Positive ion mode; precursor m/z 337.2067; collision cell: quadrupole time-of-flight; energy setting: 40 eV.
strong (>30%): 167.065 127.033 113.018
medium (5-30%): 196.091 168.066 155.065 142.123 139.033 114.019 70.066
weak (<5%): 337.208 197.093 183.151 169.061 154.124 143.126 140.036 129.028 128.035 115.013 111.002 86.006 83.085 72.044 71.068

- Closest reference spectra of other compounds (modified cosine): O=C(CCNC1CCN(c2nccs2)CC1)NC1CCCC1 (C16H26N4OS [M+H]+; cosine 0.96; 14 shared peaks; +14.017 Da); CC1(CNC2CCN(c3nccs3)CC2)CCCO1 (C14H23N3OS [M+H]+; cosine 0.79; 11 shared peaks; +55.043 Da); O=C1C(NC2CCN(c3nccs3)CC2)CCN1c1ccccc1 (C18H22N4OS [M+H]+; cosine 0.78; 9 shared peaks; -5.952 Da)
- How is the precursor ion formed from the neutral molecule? [M+H]+
- Candidate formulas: C22H25FN2 (-2.2 ppm), C17H28N4OS (+3.1 ppm), C16H32O5S (+7.1 ppm); 24 CHNOPSFCl formulas within 10 ppm
- What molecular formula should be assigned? C17H28N4OS
- RDBE: 6
- Proposed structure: O=C(CCNC1CCN(c2nccs2)CC1)NC1CCCCC1
